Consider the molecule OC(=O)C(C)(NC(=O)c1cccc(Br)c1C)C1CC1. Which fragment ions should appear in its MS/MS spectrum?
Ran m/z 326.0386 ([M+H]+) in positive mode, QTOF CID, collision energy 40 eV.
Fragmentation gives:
#M/Z, height %, annotation
89.0390, 5, C7H5+
90.0469, 6, C7H6+
91.0553, 3, C7H7+
168.9648, 100, C7H6Br+
170.9810, 2, C7H8Br+
196.9602, 100, C8H6BrO+
CCS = 164.1
